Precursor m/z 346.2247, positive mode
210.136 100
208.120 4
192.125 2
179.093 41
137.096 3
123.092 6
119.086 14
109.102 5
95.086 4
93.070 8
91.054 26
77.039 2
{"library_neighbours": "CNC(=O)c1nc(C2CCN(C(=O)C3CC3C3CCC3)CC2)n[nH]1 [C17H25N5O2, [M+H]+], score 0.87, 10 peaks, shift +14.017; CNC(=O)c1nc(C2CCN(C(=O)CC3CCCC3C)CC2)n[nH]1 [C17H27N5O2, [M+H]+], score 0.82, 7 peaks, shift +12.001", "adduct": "[M+H]+", "neutral_mass": "345.2165", "candidate_formulas": "C18H27N5O2 (+2.7 ppm), C13H28ClN9 (+5.2 ppm), C16H26F3N5 (+9.8 ppm); 18 CHNOPSFCl formulas within 10 ppm", "formula": "C18H27N5O2", "groups": "amide; piperidine", "smiles": "CNC(=O)c1nc(C2CCN(C(=O)C3CC3C3CCCC3)CC2)n[nH]1", "instrument": "Bruker timsTOF Pro 2", "collision_energy": "40 eV", "ccs": "181.9"}
